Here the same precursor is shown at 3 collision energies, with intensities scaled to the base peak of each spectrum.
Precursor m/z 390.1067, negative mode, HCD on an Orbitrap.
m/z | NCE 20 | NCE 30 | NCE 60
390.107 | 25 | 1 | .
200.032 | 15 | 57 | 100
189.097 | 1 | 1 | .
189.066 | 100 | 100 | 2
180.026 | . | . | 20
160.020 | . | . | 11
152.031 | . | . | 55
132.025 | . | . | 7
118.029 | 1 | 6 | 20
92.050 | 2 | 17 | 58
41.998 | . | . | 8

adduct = [M-H]-
fragments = 189.066 C10H9N2O2-, 152.031 C8H4F2N-, 118.029 C7H4NO-, 92.050 C6H6N-
formula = C19H16F3N3O3
smiles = CCNC(=O)c1ccc(NC(=O)c2cc3c(C(F)(F)F)cc(C)nc3o2)cc1
